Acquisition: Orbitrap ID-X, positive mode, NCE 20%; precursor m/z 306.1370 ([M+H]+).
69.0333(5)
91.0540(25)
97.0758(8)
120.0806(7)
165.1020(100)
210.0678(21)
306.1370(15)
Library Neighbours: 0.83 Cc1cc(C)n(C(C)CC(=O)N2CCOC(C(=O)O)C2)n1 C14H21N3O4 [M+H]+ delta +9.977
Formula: C16H20ClN3O
Fragments: 210.0678 C11H13ClNO+; 165.1020 C9H13N2O+; 120.0806 C8H10N+; 97.0758 C5H9N2+; 91.0540 C7H7+
Smiles: Cc1cc(C)n(CC(C)C(=O)Nc2cc(Cl)ccc2C)n1
